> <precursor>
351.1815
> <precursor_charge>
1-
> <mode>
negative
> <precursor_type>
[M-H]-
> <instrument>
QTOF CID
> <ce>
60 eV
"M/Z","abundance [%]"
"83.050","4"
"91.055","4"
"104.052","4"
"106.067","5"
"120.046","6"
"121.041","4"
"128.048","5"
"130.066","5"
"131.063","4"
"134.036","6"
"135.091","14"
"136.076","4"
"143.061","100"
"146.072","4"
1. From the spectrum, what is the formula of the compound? C20H24N4O2
2. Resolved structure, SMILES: Cn1cc(C2OCCCC2CNc2nc3ccccc3cc2CO)cn1
